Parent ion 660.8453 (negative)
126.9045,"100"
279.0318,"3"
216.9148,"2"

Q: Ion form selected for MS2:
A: [M-H]-
Q: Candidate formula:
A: C22H14Cl2I2N2O2
Q: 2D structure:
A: Cc1cc(C(C#N)c2ccc(Cl)cc2)c(Cl)cc1NC(=O)c1cc(I)cc(I)c1O
Q: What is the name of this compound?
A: Closantel
Q: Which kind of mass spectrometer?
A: Orbitrap ID-X
Q: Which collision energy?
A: NCE 60%
